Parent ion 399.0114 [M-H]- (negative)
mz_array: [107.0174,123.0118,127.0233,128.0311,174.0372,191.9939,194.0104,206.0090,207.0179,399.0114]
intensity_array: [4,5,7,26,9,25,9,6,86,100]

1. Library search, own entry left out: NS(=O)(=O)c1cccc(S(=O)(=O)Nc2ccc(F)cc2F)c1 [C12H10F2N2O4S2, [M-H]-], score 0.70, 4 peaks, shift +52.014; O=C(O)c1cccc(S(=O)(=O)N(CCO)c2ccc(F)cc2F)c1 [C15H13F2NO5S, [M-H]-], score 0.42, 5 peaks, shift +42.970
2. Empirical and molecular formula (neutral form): C16H14F2N2O2S3
3. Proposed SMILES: CCc1nc(-c2cc(S(=O)(=O)Nc3ccc(F)cc3F)c(C)s2)cs1
4. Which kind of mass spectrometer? Orbitrap ID-X
5. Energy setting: NCE 20/45/60 merged
